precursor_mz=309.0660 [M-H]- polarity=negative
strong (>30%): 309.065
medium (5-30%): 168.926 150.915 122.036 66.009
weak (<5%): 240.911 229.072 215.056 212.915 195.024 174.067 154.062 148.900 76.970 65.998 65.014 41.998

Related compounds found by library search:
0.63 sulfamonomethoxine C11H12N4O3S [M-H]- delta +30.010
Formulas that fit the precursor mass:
C12H14N4O4S (-1.0 ppm), C15H10F4N2O (+1.1 ppm), C10H8F2N8O2 (-1.8 ppm), C12H11F5N2O2 (-2.6 ppm), C8H17ClF2N2O6 (-3.4 ppm); 34 CHNOPSFCl formulas within 5 ppm
Candidate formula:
C12H14N4O4S
Q: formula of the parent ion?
C12H13N4O4S-
What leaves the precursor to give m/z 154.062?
C6H5NO2S
Groups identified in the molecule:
methoxy, aniline nitrogen, sulfonamide, benzene ring, pyrimidine
Inferred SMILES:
O(C)c1cc(NS(=O)(=O)c2ccc(N)cc2)nc(OC)n1
Common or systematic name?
sulfadimethoxine
MS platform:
Orbitrap ID-X, MSn scans merged into one pseudo-MS2
Which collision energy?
stepped or merged NCE 20/40/45/60
